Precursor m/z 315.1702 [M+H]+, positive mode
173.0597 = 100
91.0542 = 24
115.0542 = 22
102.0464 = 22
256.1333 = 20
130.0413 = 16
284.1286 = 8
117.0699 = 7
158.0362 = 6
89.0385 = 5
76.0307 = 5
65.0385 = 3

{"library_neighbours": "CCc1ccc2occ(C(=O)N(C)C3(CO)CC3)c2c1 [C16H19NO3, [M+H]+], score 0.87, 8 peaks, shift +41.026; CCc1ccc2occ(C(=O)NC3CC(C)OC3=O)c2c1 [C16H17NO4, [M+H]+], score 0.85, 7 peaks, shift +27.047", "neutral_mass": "314.1630", "candidate_formulas": "C18H22N2O3 (-0.4 ppm), C15H26ClF3O (+1.6 ppm), C13H22F4N2O2 (+3.8 ppm); 17 CHNOPSFCl formulas within 5 ppm", "formula": "C18H22N2O3", "precursor_ion": "C18H23N2O3+", "groups": "amide, benzene ring, piperidine, furan", "smiles": "CCc1ccc2occ(C(=O)N3CCCCC3C(=O)NC)c2c1", "instrument": "Orbitrap ID-X, MSn scans merged into one pseudo-MS2", "collision_energy": "stepped or merged NCE 20/30/40/60"}
